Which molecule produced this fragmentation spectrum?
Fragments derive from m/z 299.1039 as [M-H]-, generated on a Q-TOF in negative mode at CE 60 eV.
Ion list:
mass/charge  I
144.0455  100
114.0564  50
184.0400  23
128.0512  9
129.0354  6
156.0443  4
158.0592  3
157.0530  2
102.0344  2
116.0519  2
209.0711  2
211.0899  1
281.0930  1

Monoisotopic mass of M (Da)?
300.1110
What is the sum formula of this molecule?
C16H16N2O4
List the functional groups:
carboxylic acid, amide, benzene ring, pyridine, pyrrolidine
Report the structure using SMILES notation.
O=C(O)C1CCCN1C(=O)Cn1ccc(=O)c2ccccc21
